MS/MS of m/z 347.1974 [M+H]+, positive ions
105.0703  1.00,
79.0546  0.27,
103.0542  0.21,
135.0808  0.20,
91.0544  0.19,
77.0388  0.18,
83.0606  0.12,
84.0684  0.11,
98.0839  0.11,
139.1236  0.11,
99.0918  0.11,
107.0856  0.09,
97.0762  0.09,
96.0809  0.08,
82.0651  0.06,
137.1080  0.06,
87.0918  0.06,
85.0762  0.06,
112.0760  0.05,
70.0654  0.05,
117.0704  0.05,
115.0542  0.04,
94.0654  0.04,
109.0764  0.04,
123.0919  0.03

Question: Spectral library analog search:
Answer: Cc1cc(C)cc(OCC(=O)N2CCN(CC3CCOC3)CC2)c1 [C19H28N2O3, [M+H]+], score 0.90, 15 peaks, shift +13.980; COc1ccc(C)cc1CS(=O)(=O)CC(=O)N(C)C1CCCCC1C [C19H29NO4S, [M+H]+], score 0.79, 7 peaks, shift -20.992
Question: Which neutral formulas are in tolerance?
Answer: C14H29F3N2O2S (-0.2 ppm), C19H26N2O4 (+2.5 ppm), C14H26F4N2O3 (+6.3 ppm), C17H25F3N2O2 (+9.6 ppm); 39 CHNOPSFCl formulas within 10 ppm
Question: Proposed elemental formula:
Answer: C19H26N2O4
Question: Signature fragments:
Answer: 77.0388 = phenyl
Question: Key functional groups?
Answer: carboxylic acid, amide, tertiary amine, benzene ring, piperazine
Question: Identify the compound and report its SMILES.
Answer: O=C(COc1cc(C)cc(C)c1)N1CCN(C(C(=O)O)C2CC2)CC1
Question: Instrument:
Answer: Bruker timsTOF Pro 2
Question: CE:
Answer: 60 eV
Question: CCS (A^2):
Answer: 180.2
